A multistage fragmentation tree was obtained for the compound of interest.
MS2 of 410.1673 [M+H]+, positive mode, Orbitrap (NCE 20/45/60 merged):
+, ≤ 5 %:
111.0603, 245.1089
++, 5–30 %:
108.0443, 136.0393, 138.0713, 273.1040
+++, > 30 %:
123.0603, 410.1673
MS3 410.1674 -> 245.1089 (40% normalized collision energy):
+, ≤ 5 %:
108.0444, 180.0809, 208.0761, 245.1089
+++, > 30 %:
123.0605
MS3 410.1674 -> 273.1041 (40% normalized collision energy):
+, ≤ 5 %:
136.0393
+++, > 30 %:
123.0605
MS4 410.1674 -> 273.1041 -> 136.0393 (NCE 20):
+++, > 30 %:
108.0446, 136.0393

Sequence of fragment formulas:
C23H22F2N3O2+ -(C9H8FNO)-> C14H14FN2O+
C23H22F2N3O2+ -(C8H8FN)-> C15H14FN2O2+ -(C8H8FN)-> C7H6NO2+
Which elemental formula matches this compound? C23H21F2N3O2
Structure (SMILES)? Cc1cc(CNC(=O)c2cncc(C(=O)NCc3ccc(F)c(C)c3)c2)ccc1F
